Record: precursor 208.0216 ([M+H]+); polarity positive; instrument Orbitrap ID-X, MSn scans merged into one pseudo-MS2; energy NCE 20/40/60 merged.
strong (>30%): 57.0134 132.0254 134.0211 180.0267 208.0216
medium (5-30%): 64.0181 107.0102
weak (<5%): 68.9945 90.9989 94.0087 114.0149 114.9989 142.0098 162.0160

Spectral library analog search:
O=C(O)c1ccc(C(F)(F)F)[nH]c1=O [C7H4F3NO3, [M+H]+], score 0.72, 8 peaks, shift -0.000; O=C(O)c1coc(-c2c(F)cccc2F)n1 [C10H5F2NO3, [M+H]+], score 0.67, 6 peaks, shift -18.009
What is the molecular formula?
C7H4F3NO3
Fragment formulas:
180.0267 C6H5F3NO2+; 134.0211 C5H3F3N+; 64.0181 C4H2N+
What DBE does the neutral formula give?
5
Putative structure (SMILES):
O=C(O)c1cc(C(F)(F)F)c[nH]c1=O
